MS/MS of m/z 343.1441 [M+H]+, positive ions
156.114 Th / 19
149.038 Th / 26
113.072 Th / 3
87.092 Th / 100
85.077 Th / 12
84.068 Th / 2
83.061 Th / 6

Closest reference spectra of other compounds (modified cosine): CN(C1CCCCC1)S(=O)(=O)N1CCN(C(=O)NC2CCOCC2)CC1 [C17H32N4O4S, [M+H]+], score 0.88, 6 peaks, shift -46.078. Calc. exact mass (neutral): 342.1362. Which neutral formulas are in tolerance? C15H23F4O2P (-1.0 ppm), C14H22N4O4S (+1.9 ppm), C14H25ClF2N2OS (+7.0 ppm), C14H19FN4O5 (+8.4 ppm); 65 CHNOPSFCl formulas within 10 ppm. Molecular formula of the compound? C14H22N4O4S. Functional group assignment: sulfonamide, urea, benzene ring, piperazine. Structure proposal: CNS(=O)(=O)N1CCN(C(=O)NCCOc2ccccc2)CC1. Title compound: 4-(methylsulfamoyl)-N-(2-phenoxyethyl)piperazine-1-carboxamide. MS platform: Bruker timsTOF Pro 2. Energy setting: 40 eV. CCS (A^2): 175.9.
